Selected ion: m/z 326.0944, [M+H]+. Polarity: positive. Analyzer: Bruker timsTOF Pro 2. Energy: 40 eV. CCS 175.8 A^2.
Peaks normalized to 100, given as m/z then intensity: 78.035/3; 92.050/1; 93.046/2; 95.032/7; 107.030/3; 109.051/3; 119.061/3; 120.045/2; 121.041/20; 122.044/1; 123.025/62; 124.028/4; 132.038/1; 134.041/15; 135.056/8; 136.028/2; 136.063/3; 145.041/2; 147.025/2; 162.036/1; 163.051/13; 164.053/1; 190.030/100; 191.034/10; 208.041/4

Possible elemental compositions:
C17H12FN3O3 (+2.6 ppm), C7H18F3N5O2S2 (+5.3 ppm), C10H17FN3O6P (+9.9 ppm); 67 CHNOPSFCl formulas within 10 ppm
What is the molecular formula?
C17H12FN3O3
Assign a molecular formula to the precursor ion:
C17H13FN3O3+
Annotated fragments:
190.030 C10H5FNO2+; 134.041 C8H5FN+
In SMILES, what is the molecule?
O=C(c1cc(-c2ccccc2F)on1)N1CCOc2ncccc21
